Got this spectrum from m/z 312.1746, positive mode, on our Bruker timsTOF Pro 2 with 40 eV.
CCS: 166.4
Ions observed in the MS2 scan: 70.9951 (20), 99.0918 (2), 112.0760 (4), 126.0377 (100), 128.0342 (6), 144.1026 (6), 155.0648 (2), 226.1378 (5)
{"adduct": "[M+H]+", "neutral_mass": "311.1667", "fragments": "226.1378 C11H20N3S+; 144.1026 C7H14NO2+; 126.0377 C6H8NS+; 112.0760 C6H10NO+", "formula": "C15H25N3O2S", "rdbe": "5", "smiles": "CCc1nc(CN2CCCN(C(=O)CCOC)CC2)cs1"}
